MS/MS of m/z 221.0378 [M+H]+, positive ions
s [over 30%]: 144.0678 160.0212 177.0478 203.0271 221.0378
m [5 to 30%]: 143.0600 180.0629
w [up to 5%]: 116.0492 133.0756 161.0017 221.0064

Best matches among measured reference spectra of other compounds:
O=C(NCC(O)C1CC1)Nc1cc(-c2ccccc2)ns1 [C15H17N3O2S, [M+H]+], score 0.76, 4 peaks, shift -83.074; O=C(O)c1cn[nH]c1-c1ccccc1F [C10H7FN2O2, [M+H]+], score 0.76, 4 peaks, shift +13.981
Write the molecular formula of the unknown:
C10H8N2O2S
Identify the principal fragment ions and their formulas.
203.0271 C10H7N2OS+, 177.0478 C9H9N2S+, 160.0212 C9H6NS+
Determine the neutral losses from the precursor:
H2O (water) to 203.0271; CO2 (carbon dioxide) to 177.0478
Structural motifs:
carboxylic acid; benzene ring
SMILES:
Nc1c(-c2ccccc2)nsc1C(=O)O
Instrument:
Orbitrap ID-X
Energy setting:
NCE 20
